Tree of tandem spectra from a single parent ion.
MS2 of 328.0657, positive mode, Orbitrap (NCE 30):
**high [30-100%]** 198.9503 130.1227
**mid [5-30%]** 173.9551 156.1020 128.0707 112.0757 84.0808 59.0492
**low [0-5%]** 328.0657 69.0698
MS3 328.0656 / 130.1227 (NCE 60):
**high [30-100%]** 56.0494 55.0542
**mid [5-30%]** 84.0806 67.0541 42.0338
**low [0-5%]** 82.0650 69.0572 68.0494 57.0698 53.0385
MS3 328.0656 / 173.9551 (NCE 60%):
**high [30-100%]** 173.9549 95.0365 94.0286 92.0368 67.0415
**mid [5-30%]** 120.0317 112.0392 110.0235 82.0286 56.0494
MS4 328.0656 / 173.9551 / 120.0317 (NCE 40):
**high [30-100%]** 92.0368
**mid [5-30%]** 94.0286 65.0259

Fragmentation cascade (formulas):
C13H19BrN3O2+, minus C6H3BrN2O gives C7H16NO+
adduct	[M+H]+
formula	C13H18BrN3O2
smiles	CCOCC1CCN(C(=O)Nc2ccncc2Br)C1
